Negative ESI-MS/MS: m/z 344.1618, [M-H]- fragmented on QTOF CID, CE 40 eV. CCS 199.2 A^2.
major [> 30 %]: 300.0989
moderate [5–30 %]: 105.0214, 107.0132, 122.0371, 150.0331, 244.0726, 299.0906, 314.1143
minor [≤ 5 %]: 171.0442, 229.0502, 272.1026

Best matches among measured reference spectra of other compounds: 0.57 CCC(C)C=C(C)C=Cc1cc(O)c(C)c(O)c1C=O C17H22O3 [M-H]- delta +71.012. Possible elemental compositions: C10H25ClFN7O3 (-0.2 ppm), C18H23N3O4 (+0.6 ppm), C19H19N7 (-3.2 ppm), C12H25F2N3O6 (-6.0 ppm), C14H19N9O2 (+8.4 ppm); 48 CHNOPSFCl formulas within 10 ppm. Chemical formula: C18H23N3O4. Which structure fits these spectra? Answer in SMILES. CCOc1ccc(C(=O)Nc2cnn(CC3CCCO3)c2)cc1OC.
